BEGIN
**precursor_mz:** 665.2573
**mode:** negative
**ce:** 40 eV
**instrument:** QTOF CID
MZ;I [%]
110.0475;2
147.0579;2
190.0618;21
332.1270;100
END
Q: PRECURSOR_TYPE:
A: [2M-H]-
Q: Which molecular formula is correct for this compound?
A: C16H19N3O5
Q: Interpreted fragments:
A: 332.1270 C16H18N3O5-; 190.0618 C9H8N3O2-
Q: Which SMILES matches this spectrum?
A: Cn1c(=O)[nH]c2ccc(C(=O)NC3(CC(=O)O)CCOCC3)cc21
